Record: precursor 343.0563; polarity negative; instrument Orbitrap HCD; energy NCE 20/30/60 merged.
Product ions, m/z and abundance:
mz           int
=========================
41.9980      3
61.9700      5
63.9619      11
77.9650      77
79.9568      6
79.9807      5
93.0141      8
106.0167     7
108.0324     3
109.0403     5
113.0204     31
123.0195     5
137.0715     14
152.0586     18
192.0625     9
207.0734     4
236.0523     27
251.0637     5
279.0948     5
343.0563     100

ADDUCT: [M-H]-
FRAGMENTS: 236.0523 C12H8F2NO2-; 192.0625 C11H8F2N-; 152.0586 C7H8N2O2-; 137.0715 C7H9N2O-; 113.0204 C6H3F2-; 93.0141 C6H2F-; 77.9650 NO2S-; 63.9619 O2S-
FORMULA: C14H14F2N2O4S
RDBE: 8
GROUPS: ester; sulfonamide; benzene ring; aryl fluoride
SMILES: CCN1C=C(C(=O)OCc2cc(F)cc(F)c2)C(C)=NS1(=O)=O
NAME: 3,5-DIFLUOROBENZYL 2-ETHYL-5-METHYL-2H-1,2,6-THIADIAZINE-4-CARBOXYLATE 1,1-DIOXIDE
